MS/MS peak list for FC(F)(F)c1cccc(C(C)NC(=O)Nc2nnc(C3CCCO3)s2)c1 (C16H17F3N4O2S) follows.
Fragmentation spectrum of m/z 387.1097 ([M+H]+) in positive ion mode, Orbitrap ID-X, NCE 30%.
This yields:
intense [30-100%]: m/z 172.054 [C6H10N3OS+]
moderate [5-30%]: m/z 71.049 [C4H7O+] / 102.012 [C2H4N3S+] / 154.043 [C6H8N3S+] / 198.033 [C7H8N3O2S+] / 215.059 [C7H11N4O2S+]
faint [0-5%]: m/z 173.057 [C9H8F3+]
